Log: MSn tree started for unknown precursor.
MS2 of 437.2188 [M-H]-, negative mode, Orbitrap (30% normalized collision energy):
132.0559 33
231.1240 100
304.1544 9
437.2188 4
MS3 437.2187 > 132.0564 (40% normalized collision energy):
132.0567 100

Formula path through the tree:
C24H29N4O4- -(C17H23NO4)-> C7H6N3-
Formula	C24H30N4O4
Smiles	CCCC(NC(=O)Cc1ccc(OCC)c(OCC)c1)C(=O)Nc1nc2ccccc2[nH]1
Name	N-(1H-1,3-BENZODIAZOL-2-YL)-2-[2-(3,4-DIETHOXYPHENYL)ACETAMIDO]PENTANAMIDE
